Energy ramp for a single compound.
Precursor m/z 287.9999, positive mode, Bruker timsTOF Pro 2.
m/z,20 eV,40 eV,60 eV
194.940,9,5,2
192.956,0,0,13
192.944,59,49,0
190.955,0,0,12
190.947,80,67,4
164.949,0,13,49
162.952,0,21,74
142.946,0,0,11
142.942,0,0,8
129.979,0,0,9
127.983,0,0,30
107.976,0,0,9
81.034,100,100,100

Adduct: [M+H]+
Formula: C12H8Cl2FNO2
Smiles: O=C(NCc1ccco1)c1cc(F)c(Cl)cc1Cl
Name: 2,4-dichloro-5-fluoro-N-[(furan-2-yl)methyl]benzamide
